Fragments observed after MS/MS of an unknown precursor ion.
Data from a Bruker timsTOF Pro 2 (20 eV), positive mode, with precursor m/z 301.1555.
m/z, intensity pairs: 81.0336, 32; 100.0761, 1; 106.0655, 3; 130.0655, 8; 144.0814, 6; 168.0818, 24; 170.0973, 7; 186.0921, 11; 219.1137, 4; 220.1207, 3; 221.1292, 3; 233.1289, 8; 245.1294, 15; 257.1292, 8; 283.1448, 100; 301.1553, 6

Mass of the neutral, [M+H]+ basis: 301.1555 - 1.0073 = 300.1482 Da
Even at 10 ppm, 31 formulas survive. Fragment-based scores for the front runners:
C10H20N8OS +0.5 ppm, 79%
C8H22FN6O3P +2.4 ppm, 85%
C17H20N2O3 +2.8 ppm, 100%
C11H21N6O2P +6.2 ppm, 100%
Parsimony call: C17H20N2O3 (+2.8 ppm, RDBE 9) beats C11H21N6O2P, which covers the fragments equally but needs more heteroatom kinds.
Annotated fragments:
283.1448 C17H19N2O2+, loss of water (H2O)
245.1294 C14H17N2O2+, loss of C3H4O
186.0921 C12H12NO+, loss of C5H9NO2
168.0818 C12H10N+, loss of C5H11NO3
81.0336 C5H5O+, loss of C12H16N2O2
With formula C17H20N2O3, the structure that explains the spectrum is O=C(CN(Cc1ccco1)c1ccccc1)N1CCOCC1.
